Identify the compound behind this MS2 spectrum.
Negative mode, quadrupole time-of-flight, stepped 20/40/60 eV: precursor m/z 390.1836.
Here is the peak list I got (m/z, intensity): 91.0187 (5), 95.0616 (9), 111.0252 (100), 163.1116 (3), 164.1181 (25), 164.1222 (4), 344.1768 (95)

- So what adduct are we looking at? [M+HCOO]-
- Uncharged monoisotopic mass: 345.1853
- The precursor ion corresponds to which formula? C20H25FN3O4-
- Which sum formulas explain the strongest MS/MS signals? 344.1768 C19H23FN3O2-; 164.1181 C9H14N3-; 111.0252 C6H4FO-; 95.0616 C5H7N2-; 91.0187 C6H3O-
- Can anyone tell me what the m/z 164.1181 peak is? C9H14N3-
- Which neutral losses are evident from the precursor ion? CH2O2 (formic acid from the adduct) to 344.1768
- Elemental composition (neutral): C19H24FN3O2
- Unsaturation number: 9
- What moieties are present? amide, benzene ring, piperidine, pyrazole, aryl fluoride
- Give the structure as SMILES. Cc1cc(C2CCCN(C(=O)CCCOc3cccc(F)c3)C2)n[nH]1
